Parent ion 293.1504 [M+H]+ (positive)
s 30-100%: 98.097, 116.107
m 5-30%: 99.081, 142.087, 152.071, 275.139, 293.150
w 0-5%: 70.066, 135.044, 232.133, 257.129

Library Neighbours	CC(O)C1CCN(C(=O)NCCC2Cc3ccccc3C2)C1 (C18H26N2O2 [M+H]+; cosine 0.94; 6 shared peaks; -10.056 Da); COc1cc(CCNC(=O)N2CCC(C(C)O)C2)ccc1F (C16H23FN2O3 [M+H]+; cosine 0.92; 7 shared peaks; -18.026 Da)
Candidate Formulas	C16H16N6 (-1.8 ppm), C15H20N2O4 (+2.8 ppm), C10H21ClN6O2 (+5.7 ppm), C15H23ClF2O (+8.8 ppm), C10H18F2N6O2 (-9.6 ppm); 24 CHNOPSFCl formulas within 10 ppm
Formula	C15H20N2O4
Fragments	275.139 C15H19N2O3+; 142.087 C7H12NO2+; 116.107 C6H14NO+; 99.081 C6H11O+; 98.097 C6H12N+
Smiles	c1cc(CNC(=O)N2CCCC(O)C2C)cc(C(=O)O)c1
Instrument	Bruker timsTOF Pro 2
Collision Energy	20 eV
Ccs	163.2
